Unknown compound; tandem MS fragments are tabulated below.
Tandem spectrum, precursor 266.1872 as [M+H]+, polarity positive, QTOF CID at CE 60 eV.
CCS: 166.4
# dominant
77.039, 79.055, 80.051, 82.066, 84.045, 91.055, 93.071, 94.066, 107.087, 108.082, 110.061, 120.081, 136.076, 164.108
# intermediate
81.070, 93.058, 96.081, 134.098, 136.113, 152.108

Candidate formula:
C14H23N3O2
What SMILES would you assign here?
O=C1CCC(NC(=O)C2CC2)C(C2CCNCC2)N1
